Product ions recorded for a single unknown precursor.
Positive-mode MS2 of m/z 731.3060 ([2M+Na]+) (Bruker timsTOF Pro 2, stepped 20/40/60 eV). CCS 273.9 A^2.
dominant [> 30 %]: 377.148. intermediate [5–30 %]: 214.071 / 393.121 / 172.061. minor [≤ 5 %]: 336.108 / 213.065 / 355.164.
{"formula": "C20H22N2O4", "smiles": "c1(NC(=O)COc2ccc(OC)cc2CC=C)cccc(C(=O)NC)c1"}
